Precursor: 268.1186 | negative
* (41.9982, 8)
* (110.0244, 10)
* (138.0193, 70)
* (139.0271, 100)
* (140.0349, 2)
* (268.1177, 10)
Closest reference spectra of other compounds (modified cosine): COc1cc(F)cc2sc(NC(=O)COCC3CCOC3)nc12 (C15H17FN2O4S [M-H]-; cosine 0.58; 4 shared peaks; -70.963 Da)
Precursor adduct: [M-H]-
Molecular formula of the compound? C13H19NO5
Q: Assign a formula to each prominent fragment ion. 139.0271 C6H5NO3-; 138.0193 C6H4NO3-; 110.0244 C5H4NO2-; 41.9982 CNO-
Are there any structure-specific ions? 41.9982 = cyanate
Count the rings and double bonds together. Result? 5
What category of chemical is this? Pyridines and derivatives / Hydropyridines
Structure, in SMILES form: COC(O)(CC(C)C)C1Oc2cc(C)[nH]c(=O)c2O1
Instrument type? Orbitrap ID-X
CE: NCE 15/20/60 merged
